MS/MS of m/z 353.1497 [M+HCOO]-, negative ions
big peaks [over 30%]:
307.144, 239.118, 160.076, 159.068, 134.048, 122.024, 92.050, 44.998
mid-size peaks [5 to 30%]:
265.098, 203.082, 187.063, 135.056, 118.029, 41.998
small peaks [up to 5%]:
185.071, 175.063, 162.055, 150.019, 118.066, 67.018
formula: C19H20N2O2
precursor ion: C20H21N2O4-
fragments: 307.144 C19H19N2O2-, 239.118 C15H15N2O-, 203.082 C11H11N2O2-, 160.076 C10H10NO-, 159.068 C10H9NO-, 134.048 C7H6N2O-, 92.050 C6H6N-, 41.998 CNO-
diagnostic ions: 41.998 = cyanate
smiles: CC(NC(=O)c1ccc(NC(=O)C2CC2)cc1)c1ccccc1
instrument: Orbitrap ID-X
collision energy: NCE 60
